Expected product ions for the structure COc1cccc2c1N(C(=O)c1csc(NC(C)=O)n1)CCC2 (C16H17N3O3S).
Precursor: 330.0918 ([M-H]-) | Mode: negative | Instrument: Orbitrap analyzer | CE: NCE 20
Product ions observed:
{"MZ": [214.0739, 214.0983, 228.0358, 229.0435, 231.0589, 255.0466, 256.0545, 271.0539, 298.0651, 330.0915], "relInt": [4, 5, 8, 11, 3, 59, 29, 65, 100, 90]}
